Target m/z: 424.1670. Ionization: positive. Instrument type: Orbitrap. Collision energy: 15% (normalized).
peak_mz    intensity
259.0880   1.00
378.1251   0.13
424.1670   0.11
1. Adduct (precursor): [M+H]+
2. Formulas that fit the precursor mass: C15H24ClF2N7O3 (0.0 ppm), C13H26ClF4N7S (+0.5 ppm), C23H22FN3O4 (+0.7 ppm), C12H31Cl2N7O3S (+2.6 ppm); 84 CHNOPSFCl formulas within 5 ppm
3. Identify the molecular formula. C23H22FN3O4
4. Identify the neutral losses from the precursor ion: C2H6O (ethanol) to 378.1251
5. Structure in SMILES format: CCOC(=O)c1ccccc1NC(=O)CCCn1nc(-c2ccc(F)cc2)ccc1=O
